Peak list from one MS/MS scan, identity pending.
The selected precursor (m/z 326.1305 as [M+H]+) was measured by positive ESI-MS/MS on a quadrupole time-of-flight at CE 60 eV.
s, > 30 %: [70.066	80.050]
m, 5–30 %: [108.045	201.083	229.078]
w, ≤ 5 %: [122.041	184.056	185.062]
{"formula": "C18H16FN3O2", "smiles": "O=C(Nc1ccc2nc(-c3ccc(F)cc3)oc2c1)C1CCCN1"}
